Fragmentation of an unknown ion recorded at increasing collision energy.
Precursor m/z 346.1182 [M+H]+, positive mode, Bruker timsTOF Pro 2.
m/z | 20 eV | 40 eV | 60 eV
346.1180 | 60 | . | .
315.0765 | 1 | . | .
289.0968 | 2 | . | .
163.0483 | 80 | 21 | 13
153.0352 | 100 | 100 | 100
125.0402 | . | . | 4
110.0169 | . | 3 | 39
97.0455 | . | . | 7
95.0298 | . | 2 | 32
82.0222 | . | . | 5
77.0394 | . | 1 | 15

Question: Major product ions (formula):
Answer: 163.0483 C6H6F3N2+, 153.0352 C8H6FO2+
Question: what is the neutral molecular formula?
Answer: C15H15F4N3O2
Question: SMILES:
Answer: COc1ccc(C(=O)N(C)Cc2nccn2CC(F)(F)F)c(F)c1
